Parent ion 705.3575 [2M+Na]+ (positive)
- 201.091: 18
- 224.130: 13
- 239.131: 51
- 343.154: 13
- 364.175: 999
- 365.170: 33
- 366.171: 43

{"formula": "C18H23N5O2", "precursor_ion": "C36H46N10NaO4+", "fragments": "364.175 C18H23N5NaO2+", "smiles": "O=C(N1CCCCC1)N1CCN(c2cc(=O)n3ccccc3n2)CC1", "name": "2-[4-(piperidine-1-carbonyl)piperazin-1-yl]-4H-pyrido[1,2-a]pyrimidin-4-one", "instrument": "Bruker timsTOF Pro 2", "collision_energy": "60 eV", "ccs": "253.9"}
